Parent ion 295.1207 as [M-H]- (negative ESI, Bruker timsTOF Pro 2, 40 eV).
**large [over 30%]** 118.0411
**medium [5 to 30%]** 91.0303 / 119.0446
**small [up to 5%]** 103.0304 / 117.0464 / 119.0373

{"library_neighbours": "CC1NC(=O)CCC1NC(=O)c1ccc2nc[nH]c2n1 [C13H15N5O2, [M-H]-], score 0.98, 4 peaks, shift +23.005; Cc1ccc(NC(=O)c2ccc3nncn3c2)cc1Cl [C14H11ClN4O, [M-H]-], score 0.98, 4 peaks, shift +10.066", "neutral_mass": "296.1273", "formula": "C16H16N4O2", "precursor_ion": "C16H15N4O2-", "fragments": "118.0411 C6H4N3-; 91.0303 C5H3N2-", "smiles": "COc1cccc(C(=O)NCCNc2ccc(C#N)nc2)c1", "name": "N-{2-[(6-cyanopyridin-3-yl)amino]ethyl}-3-methoxybenzamide"}
